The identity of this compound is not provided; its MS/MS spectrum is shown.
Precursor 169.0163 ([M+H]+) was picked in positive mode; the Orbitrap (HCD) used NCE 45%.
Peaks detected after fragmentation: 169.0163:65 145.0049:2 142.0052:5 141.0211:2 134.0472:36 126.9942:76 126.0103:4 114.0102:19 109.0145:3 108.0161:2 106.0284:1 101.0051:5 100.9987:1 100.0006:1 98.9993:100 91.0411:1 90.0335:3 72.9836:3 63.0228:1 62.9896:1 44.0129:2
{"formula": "C7H5ClN2O", "smiles": "Nc1nc2cc(Cl)ccc2o1", "name": "Zoxazolamine"}
